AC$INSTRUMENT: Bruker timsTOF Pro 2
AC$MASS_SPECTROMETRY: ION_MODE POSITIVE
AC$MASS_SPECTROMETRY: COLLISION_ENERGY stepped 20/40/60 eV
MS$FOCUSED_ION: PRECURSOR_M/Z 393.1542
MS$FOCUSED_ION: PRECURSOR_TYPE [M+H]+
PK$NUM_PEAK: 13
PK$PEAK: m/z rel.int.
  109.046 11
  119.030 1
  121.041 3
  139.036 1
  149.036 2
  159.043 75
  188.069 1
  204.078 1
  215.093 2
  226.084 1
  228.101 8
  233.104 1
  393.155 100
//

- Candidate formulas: C14H17FN10O3 (0.0 ppm), C20H24O8 (-0.5 ppm), C17H24F3N2O3P (-1.9 ppm), C19H19F3N4O2 (+2.3 ppm), C11H18F2N10O4 (-2.9 ppm); 141 CHNOPSFCl formulas within 10 ppm
- Give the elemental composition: C19H19F3N4O2
- Any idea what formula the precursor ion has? C19H20F3N4O2+
- Write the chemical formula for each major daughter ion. 159.043 C8H6F3+
- How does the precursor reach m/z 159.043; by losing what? C11H14N4O2
- Anyone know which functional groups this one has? amide; tertiary amine; benzene ring; pyridine; pyrrolidine; trifluoromethyl
- In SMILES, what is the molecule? NC(=O)c1ccc(C(=O)NC2CCN(Cc3ccc(C(F)(F)F)cc3)C2)nc1
